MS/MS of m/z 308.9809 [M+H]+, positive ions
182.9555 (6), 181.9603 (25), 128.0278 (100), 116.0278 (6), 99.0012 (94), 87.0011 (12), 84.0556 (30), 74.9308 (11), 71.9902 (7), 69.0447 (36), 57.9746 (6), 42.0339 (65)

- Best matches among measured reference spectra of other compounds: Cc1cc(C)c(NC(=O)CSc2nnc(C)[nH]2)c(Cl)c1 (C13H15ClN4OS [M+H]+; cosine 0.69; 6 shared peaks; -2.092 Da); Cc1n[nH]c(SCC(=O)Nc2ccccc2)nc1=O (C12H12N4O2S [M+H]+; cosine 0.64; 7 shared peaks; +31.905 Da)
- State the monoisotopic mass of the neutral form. 307.9731
- Give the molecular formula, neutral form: C11H9BrN4S
- Which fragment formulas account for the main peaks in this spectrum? 128.0278 C4H6N3S+, 99.0012 C3H3N2S+, 42.0339 C2H4N+
- What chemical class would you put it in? Organosulfur compounds > Thioethers > Aryl thioethers
- Which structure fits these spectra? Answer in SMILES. Cc1nnc2n1N=C(c1ccc(Br)cc1)CS2
- Identified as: 6-(4-bromophenyl)-3-methyl-7H-[1,2,4]triazolo[3,4-b][1,3,4]thiadiazine
- MS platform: Orbitrap ID-X
- Collision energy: NCE 60%
